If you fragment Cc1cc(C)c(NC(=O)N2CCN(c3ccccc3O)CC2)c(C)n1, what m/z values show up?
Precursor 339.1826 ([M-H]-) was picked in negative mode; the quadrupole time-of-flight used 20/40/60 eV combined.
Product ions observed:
-----
[120.0462] 14
[177.1033] 100
[183.0110] 29
-----
Ion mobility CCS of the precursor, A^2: 214.0
